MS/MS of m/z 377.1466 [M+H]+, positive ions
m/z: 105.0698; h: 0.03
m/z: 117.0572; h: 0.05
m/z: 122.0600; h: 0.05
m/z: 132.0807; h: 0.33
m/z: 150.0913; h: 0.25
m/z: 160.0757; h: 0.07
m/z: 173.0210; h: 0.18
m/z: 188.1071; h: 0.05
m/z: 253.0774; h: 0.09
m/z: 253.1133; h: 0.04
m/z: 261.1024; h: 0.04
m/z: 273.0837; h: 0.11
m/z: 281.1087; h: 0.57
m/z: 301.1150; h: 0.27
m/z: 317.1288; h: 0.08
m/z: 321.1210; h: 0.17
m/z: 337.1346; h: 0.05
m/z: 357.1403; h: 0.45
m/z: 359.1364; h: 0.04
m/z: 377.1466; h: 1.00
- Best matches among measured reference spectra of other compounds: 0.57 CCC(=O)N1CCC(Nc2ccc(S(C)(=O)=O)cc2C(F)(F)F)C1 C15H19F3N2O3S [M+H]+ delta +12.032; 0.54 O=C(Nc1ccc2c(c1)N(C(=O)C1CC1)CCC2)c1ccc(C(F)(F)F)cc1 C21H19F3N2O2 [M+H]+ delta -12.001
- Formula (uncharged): C20H19F3N2O2
- Output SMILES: CCC(=O)N1CCCc2ccc(NC(=O)c3ccccc3C(F)(F)F)cc21
- MS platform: Orbitrap ID-X
- Which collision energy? NCE 20/30/45/60 merged
